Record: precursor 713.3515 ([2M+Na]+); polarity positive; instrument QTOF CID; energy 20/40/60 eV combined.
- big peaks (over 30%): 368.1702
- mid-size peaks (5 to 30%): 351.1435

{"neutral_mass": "345.1801", "formula": "C17H23N5O3", "precursor_ion": "C34H46N10NaO6+", "fragments": "368.1702 C17H23N5NaO3+, 351.1435 C17H20N4NaO3+", "rdbe": "9"}
